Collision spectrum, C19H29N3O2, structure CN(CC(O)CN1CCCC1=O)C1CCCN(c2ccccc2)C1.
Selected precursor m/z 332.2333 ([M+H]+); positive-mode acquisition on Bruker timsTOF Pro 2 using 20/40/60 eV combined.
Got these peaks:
peak_mz  Relative intensity
77.0387  4
104.0500  9
118.0658  4
130.0657  4
132.0813  13
158.0971  10
160.1128  100
332.2336  8
